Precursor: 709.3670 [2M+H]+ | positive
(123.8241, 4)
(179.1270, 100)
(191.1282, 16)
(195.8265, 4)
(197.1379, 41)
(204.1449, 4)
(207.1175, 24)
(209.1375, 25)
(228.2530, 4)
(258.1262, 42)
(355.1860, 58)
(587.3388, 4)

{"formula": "C18H22N6O2", "smiles": "Cn1cnnc1CC1(O)CCCN(C(=O)Cn2ncc3ccccc32)C1", "instrument": "Bruker timsTOF Pro 2", "collision_energy": "60 eV", "ccs": "243.0"}
